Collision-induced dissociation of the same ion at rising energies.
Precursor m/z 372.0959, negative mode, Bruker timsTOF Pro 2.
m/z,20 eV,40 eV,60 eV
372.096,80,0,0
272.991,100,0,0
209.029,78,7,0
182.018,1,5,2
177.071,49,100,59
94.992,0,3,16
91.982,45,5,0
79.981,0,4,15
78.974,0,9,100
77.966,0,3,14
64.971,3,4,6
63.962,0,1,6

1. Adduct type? [M-H]-
2. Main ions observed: 272.991 C10H7ClFN2O2S-, 209.029 C10H7ClFN2-, 177.071 C6H13N2O2S-, 94.992 H3N2O2S-, 91.982 CH2NO2S-, 79.981 H2NO2S-, 77.966 NO2S-
3. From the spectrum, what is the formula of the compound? C16H21ClFN3O2S
4. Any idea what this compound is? N-[2-(5-chloro-6-fluoro-1H-indol-3-yl)ethyl]azepane-1-sulfonamide
5. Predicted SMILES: O=S(=O)(NCCc1c[nH]c2cc(F)c(Cl)cc12)N1CCCCCC1
